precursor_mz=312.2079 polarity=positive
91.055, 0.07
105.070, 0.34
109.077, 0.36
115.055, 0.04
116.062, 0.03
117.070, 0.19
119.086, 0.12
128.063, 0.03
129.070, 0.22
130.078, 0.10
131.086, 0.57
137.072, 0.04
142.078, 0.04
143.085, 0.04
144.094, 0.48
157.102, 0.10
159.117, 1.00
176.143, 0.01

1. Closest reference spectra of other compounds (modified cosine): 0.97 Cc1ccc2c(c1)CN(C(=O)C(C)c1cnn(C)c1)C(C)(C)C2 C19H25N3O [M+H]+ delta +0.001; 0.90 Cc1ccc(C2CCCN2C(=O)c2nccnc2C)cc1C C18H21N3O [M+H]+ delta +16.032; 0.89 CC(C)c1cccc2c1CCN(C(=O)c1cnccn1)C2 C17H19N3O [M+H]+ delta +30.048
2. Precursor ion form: [M+H]+
3. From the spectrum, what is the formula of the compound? C19H25N3O
4. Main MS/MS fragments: 159.117 C12H15+; 144.094 C11H12+; 131.086 C10H11+; 129.070 C10H9+; 119.086 C9H11+; 117.070 C9H9+; 109.077 C6H9N2+; 105.070 C8H9+
5. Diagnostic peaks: 91.055 = benzyl/tropylium
6. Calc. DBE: 9
7. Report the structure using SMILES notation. Cc1cccc2c1CC(C)(C)N(C(=O)C(C)c1cnn(C)c1)C2
8. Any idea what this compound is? 2-(1-methyl-1H-pyrazol-4-yl)-1-(3,3,5-trimethyl-1,2,3,4-tetrahydroisoquinolin-2-yl)propan-1-one
9. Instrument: Bruker timsTOF Pro 2
10. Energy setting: 40 eV
11. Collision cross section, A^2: 176.6
